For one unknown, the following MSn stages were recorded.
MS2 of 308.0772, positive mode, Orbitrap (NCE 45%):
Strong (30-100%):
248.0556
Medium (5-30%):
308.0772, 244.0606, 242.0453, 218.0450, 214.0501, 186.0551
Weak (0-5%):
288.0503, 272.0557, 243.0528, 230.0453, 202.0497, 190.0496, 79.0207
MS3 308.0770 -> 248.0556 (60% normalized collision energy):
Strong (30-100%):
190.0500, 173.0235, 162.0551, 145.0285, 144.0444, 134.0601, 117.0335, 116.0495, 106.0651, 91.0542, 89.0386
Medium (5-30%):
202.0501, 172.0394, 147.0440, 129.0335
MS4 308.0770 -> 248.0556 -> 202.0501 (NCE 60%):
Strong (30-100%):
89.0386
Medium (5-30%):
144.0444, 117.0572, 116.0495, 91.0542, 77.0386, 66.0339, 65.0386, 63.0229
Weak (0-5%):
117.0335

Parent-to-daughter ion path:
C14H14NO7+ -(C2H4O2)-> C12H10NO5+ -(CH2O2)-> C11H8NO3+
Adduct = [M+H]+
Formula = C14H13NO7
Class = Organoheterocyclic compounds > Quinolines and derivatives > Benzoquinolines
Name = Narciclasine
Smiles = O=C1NC2C(=CC(O)C(O)C2O)c2cc3c(c(O)c21)OCO3
Main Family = Amaryllidaceae
